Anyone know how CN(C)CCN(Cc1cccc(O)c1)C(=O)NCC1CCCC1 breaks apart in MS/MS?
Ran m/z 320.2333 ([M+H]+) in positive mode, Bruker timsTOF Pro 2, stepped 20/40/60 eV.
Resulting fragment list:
strong (>30%): 72.0808 107.0494 195.1499 275.1759
medium (5-30%): 77.0384 79.0542 150.0920 169.1341 193.0981 320.2337
weak (<5%): 70.0651 87.0552 221.1280
CCS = 182.8
